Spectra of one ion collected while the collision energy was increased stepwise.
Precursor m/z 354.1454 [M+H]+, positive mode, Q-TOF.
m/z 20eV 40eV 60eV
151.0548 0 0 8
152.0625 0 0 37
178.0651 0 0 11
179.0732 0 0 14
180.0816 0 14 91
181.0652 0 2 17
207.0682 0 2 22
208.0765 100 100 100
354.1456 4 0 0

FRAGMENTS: 208.0765 C14H10NO+, 207.0682 C14H9NO+, 180.0816 C13H10N+, 179.0732 C13H9N+, 178.0651 C13H8N+
FORMULA: C19H19N3O4
SMILES: CCOC(=O)NCC(=O)NC(c1cccnc1)c1cc2ccccc2o1
NAME: ethyl N-({[(1-benzofuran-2-yl)(pyridin-3-yl)methyl]carbamoyl}methyl)carbamate
